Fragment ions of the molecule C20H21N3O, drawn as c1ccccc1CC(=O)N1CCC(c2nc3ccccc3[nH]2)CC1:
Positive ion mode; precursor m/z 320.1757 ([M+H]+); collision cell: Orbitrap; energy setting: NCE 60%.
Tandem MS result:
91.054 (100, C7H7+), 202.134 (54, C12H16N3+), 185.107 (51, C12H13N2+), 119.060 (22, C7H7N2+), 200.118 (21, C12H14N3+), 82.065 (15, C5H8N+), 107.060 (11), 159.091 (4, C10H11N2+), 171.091 (4, C11H11N2+), 94.065 (4, C6H8N+), 184.112 (3, C13H14N+), 173.107 (3, C11H13N2+), 147.091 (2, C9H11N2+), 170.084 (2, C11H10N2+)
